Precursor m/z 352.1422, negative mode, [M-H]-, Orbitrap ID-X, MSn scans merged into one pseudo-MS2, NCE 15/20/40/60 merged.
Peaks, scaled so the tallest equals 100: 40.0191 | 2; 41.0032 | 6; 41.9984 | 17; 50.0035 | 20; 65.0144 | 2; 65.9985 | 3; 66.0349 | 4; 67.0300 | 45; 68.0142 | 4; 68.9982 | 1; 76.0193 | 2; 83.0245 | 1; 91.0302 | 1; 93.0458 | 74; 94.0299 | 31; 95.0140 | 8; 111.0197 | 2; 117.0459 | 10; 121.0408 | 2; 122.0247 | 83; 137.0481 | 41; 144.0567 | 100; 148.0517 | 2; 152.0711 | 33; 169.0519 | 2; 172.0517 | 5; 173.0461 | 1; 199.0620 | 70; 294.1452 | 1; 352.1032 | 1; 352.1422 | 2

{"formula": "C18H19N5O3", "smiles": "COc1ccc(OC)c(NC(=O)NCc2cccnc2-n2ccnc2)c1"}
